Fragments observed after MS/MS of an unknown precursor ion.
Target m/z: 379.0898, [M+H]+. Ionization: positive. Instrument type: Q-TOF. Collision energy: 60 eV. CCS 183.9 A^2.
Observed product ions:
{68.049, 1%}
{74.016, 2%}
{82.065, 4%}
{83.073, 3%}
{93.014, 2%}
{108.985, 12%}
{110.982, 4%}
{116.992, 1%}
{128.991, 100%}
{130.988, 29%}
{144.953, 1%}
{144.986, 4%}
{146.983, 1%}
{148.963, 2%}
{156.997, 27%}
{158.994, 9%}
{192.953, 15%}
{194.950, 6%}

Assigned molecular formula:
C15H20ClFN2O4S
Annotation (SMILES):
CCN(CC(=O)O)C1CCN(S(=O)(=O)c2cccc(Cl)c2F)CC1
